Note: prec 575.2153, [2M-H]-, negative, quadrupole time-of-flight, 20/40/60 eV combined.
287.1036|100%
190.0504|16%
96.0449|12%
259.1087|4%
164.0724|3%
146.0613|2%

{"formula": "C15H16N2O4", "smiles": "CCc1ocnc1C(=O)Nc1cccc(CCC(=O)O)c1", "name": "3-[3-(5-ethyl-1,3-oxazole-4-amido)phenyl]propanoic acid"}
